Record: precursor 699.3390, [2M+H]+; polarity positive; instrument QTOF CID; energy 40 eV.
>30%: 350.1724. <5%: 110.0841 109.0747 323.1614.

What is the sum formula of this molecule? C18H19N7O. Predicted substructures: amide; benzene ring; imidazole; pyrazole. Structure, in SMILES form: Cn1cncc1CCC(=O)Nc1n[nH]c2c1c(-c1ccccc1)nn2C. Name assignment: 3-(1-methyl-1H-imidazol-5-yl)-N-{6-methyl-4-phenyl-1H,6H-[1,2]diazolo[3,4-c]pyrazol-3-yl}propanamide.
